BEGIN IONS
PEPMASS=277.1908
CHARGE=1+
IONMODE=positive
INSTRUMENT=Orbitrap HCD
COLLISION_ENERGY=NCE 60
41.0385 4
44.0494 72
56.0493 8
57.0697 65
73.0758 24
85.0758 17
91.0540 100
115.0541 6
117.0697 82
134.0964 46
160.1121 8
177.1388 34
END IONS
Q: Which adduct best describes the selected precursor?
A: [M+H]+
Q: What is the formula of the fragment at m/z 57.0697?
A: C4H9+
Q: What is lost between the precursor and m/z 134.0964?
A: C7H13NO2
Q: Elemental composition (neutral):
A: C16H24N2O2
Q: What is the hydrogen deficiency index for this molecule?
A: 6
Q: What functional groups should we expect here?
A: secondary amine; carbamate; benzene ring; piperazine
Q: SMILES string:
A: CC(C)(C)OC(=O)N1CCNC(Cc2ccccc2)C1
Q: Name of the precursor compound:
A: 1-BOC-3-BENZYLPIPERAZINE
